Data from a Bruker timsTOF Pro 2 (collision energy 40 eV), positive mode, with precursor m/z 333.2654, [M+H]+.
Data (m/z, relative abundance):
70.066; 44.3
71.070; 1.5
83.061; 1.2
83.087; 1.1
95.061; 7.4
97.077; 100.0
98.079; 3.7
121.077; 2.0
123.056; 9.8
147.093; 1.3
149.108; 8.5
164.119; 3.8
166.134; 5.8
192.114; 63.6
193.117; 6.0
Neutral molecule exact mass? 332.2576. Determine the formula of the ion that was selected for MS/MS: C19H33N4O+. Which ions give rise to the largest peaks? 192.114 C10H14N3O+; 149.108 C9H13N2+; 123.056 C6H7N2O+; 97.077 C5H9N2+; 70.066 C4H8N+. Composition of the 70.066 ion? C4H8N+. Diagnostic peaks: 70.066 = pyrrolinium (proline/pyrrolidine immonium). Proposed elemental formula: C19H32N4O. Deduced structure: CC(CC1CCCCC1)NC(=O)N1CCCC1Cc1ccnn1C.
